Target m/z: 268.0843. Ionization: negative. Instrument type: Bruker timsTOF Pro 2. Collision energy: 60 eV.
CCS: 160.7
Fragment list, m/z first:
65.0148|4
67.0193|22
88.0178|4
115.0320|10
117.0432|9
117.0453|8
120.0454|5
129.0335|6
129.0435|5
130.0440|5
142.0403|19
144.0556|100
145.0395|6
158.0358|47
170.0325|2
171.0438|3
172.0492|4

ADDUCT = [M-H]-
FORMULA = C13H11N5O2
SMILES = n1ncn(-c2cccc(NC(=O)c3ccco3)c2C)n1
